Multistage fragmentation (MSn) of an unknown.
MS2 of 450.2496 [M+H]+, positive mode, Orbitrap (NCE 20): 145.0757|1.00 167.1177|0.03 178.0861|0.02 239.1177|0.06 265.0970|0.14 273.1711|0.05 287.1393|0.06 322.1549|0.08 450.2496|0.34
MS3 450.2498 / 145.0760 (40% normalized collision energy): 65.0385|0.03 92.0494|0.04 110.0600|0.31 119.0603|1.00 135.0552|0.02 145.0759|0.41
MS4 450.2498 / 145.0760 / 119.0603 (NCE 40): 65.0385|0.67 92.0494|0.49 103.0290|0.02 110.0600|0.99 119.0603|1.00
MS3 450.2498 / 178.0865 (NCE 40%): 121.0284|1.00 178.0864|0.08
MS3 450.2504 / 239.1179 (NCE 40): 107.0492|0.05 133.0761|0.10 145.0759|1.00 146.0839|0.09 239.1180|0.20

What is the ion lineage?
C25H32N5O3+, minus C16H23N3O3 gives C9H9N2+, minus C2H2 gives C7H7N2+
C25H32N5O3+, minus C15H20N4O gives C10H12NO2+
C25H32N5O3+, minus C10H17N3O2 gives C15H15N2O+
Predicted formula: C25H31N5O3
Structure, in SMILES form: Cc1ccc2nc(COc3ccccc3C(=O)NCCCN3CCCC(C(N)=O)C3)cn2c1
